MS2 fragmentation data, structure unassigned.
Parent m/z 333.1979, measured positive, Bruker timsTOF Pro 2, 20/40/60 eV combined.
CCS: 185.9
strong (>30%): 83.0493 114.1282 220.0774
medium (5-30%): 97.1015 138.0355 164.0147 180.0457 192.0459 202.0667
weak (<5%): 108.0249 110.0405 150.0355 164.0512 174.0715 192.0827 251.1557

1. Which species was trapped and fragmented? [M+H]+
2. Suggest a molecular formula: C19H25FN2O2
3. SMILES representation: C1CCCCC(NC(=O)c2cc(F)ccc2NC(=O)C2CC2C)C1
